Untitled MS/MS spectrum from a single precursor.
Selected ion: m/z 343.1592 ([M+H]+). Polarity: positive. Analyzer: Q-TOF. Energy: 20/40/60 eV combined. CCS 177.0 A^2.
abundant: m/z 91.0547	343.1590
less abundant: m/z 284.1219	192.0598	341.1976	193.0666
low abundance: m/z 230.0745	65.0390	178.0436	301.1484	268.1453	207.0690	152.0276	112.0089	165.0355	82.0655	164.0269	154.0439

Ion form [M+H]+; neutral M computed as 343.1592 - 1.0073 = 342.1519.
55 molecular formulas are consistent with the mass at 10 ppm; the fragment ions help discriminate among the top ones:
C18H22N4OS +1.4 ppm, 96%
C15H20F2N4O3 +4.6 ppm, 96%
C11H19FN10S +5.9 ppm, 96%
Coverage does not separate C18H22N4OS from C15H20F2N4O3; the formula is C18H22N4OS (+1.4 ppm, RDBE 10).
Formulas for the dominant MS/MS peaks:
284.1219 C16H18N3S+, loss of C2H5NO
230.0745 C12H12N3S+, loss of C6H11NO
192.0598 C9H10N3S+, loss of C9H13NO
91.0547 C7H7+, loss of C11H16N4OS; benzyl/tropylium
Possible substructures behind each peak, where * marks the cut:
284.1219 *C1CCN(c2cncc(SCc3ccccc3)n2)CC1
192.0598 *Sc1cncc(N2CCC(*)CC2)n1
91.0547 *Cc1ccccc1
Our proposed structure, CC(=O)NC1CCN(c2cncc(SCc3ccccc3)n2)CC1, matches the formula C18H22N4OS.
